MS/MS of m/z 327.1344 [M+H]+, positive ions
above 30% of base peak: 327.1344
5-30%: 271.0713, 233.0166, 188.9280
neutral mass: 326.1267
candidate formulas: C9H20FN6O4P (+1.1 ppm), C18H18N2O4 (+1.4 ppm), C16H20F2N2OS (+2.1 ppm), C17H23ClO4 (-4.2 ppm); 24 CHNOPSFCl formulas within 5 ppm
formula: C18H18N2O4
name: 2-(2-furylmethyl)-N-isobutyl-1,3-dioxo-5-isoindolinecarboxamide
smiles: CC(C)CNC(=O)c1ccc2c(c1)C(=O)N(Cc1ccco1)C2=O
instrument: Orbitrap ID-X
collision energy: NCE 20%
